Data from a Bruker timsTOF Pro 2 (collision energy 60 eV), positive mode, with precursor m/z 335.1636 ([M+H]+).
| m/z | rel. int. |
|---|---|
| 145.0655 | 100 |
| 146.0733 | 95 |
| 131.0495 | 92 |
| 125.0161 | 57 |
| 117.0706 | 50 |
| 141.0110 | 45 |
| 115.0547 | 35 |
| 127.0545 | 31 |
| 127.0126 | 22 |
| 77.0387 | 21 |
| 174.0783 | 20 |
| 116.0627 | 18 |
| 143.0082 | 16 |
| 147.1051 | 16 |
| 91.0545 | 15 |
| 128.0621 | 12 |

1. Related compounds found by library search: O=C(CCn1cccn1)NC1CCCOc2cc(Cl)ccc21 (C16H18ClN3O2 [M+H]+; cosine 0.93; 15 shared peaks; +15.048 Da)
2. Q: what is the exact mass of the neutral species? 334.1560
3. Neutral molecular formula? C17H23ClN4O
4. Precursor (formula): C17H24ClN4O+
5. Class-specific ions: 125.0161 = chlorobenzyl; 91.0545 = benzyl/tropylium; 77.0387 = phenyl
6. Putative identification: N-[(1-tert-butyl-1H-1,2,3-triazol-4-yl)methyl]-9-chloro-2,3,4,5-tetrahydro-1-benzoxepin-5-amine
7. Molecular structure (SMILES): CC(C)(C)n1cc(CNC2CCCOc3c(Cl)cccc32)nn1
